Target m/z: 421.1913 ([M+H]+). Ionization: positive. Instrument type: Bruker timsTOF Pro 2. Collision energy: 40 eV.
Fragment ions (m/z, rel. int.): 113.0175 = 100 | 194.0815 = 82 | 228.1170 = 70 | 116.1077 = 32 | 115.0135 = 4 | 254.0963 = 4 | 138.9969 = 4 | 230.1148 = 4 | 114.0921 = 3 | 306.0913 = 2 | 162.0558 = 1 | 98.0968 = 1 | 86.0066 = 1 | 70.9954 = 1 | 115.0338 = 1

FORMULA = C20H28N4O4S
SMILES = CCc1[nH]c(C(=O)Nc2nc(CN3CC(C)OC(C)C3)cs2)c(C)c1C(=O)OC
